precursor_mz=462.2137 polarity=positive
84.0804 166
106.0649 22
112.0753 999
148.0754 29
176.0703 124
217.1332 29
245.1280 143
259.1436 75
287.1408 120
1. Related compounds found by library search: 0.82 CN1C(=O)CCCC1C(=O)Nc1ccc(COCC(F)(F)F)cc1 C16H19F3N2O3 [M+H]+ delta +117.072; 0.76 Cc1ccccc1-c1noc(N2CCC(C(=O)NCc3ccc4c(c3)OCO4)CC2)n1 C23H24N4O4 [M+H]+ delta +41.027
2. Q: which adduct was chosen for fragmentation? [M+H]+
3. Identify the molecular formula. C25H27N5O4
4. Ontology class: Oxadiazoles
5. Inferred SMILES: CC(=O)Nc1ccc(CC(=O)N2CCCC(c3nc(-c4ccc(NC(C)=O)cc4)no3)C2)cc1
6. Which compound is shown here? N-[4-(5-{1-[2-(4-ACETAMIDOPHENYL)ACETYL]PIPERIDIN-3-YL}-1,2,4-OXADIAZOL-3-YL)PHENYL]ACETAMIDE
7. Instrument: Orbitrap ID-X
8. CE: 30% (normalized)
